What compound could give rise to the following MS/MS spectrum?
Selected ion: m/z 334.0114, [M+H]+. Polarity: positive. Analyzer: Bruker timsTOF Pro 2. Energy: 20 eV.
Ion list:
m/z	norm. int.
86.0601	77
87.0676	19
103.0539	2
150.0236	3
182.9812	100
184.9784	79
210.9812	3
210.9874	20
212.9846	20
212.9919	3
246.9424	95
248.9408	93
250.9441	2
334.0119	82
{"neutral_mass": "333.0034", "precursor_ion": "C12H17BrNO3S+", "fragments": "182.9812 C8H8Br+; 87.0676 C4H9NO+; 86.0601 C4H8NO+", "formula": "C12H16BrNO3S", "rdbe": "5", "groups": "sulfonamide; benzene ring; morpholine; aryl bromide", "smiles": "Cc1cc(C)c(S(=O)(=O)N2CCOCC2)cc1Br"}
